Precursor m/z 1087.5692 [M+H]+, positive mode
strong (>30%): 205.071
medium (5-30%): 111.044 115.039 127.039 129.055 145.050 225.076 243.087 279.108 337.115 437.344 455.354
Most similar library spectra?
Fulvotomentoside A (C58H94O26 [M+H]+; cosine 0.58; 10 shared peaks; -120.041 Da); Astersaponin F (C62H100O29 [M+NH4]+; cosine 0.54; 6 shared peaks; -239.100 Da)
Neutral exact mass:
1086.5611
Which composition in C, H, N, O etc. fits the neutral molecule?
C54H86O22
Annotated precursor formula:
C54H87O22+
Annotated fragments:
455.354 C30H47O3+; 437.344 C30H45O2+; 337.115 C13H21O10+; 279.108 C11H19O8+; 225.076 C11H13O5+; 205.071 C8H13O6+; 145.050 C6H9O4+; 129.055 C6H9O3+
Q: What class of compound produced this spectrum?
Prenol lipids / Terpene glycosides
Deduced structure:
CC(=O)OC1C(O)COC(OC2C(C)OC(OC3C(OC4C(OC5CCC6(C)C(CCC7(C)C6CC=C6C8CC(C)(C)CCC8(C(=O)O)CCC67C)C5(C)CO)OC(CO)C(O)C4O)OCC(O)C3O)C(O)C2O)C1O
Instrument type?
Orbitrap ID-X
Energy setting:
20% (normalized)
